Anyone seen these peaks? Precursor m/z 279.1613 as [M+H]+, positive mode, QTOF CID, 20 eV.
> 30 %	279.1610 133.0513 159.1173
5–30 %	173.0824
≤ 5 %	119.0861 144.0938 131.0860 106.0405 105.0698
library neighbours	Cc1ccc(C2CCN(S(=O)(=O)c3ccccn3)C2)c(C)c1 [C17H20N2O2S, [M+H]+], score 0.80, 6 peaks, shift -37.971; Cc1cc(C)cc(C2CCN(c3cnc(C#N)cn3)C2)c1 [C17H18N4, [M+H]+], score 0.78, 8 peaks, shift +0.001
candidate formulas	C17H18N4 (+3.2 ppm), C13H23FO5 (+3.9 ppm), C9H22N6O2S (+5.5 ppm), C16H22O4 (+8.0 ppm), C14H24F2OS (+8.7 ppm); 15 CHNOPSFCl formulas within 10 ppm
formula	C17H18N4
smiles	Cc1ccc(C2CCN(c3cnc(C#N)cn3)C2)c(C)c1
